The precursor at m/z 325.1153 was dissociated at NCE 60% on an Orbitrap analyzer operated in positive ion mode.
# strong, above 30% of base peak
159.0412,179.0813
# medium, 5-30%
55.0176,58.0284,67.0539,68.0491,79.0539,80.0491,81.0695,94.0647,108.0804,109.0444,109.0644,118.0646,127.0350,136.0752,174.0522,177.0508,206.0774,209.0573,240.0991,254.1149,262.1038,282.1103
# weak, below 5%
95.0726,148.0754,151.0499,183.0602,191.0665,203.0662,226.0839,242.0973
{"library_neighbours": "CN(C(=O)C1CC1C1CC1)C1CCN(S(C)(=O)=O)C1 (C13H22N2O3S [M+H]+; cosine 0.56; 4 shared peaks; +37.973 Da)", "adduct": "[M+H]+", "formula": "C16H15F3N2O2", "smiles": "CN1C(=O)NC(c2cccc(C(F)(F)F)c2)C2=C1CCCC2=O"}
